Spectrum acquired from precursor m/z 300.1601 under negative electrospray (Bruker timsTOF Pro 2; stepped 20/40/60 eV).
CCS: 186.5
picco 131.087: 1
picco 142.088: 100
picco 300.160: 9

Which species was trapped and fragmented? [M-H]-. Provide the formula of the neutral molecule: C18H23NO3. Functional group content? carboxylic acid; amide; benzene ring; piperidine. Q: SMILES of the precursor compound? CC1CCC(C(=O)O)CN1C(=O)Cc1ccc2c(c1)CCC2.
